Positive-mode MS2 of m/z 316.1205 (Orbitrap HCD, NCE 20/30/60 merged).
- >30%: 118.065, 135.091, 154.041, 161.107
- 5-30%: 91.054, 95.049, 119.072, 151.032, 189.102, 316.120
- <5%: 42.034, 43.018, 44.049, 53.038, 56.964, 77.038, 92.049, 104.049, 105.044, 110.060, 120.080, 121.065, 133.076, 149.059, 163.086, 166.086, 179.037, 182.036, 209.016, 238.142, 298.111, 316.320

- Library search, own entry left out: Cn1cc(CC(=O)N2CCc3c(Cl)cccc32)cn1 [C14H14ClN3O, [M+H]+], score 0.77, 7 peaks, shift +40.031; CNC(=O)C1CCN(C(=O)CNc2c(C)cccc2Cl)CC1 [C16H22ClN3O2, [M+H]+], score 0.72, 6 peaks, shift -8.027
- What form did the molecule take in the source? [M+H]+
- Formula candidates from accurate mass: C16H18N3O2P (-1.4 ppm), C17H18ClN3O (-2.0 ppm), C12H18ClF4N3 (+2.2 ppm), C12H15F2N5O3 (-3.4 ppm), C14H18FNO6 (+4.5 ppm); 18 CHNOPSFCl formulas within 5 ppm
- Molecular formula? C17H18ClN3O
- Enter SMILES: CC(=NNC(=O)C(C)Nc1cccc(Cl)c1)c1ccccc1
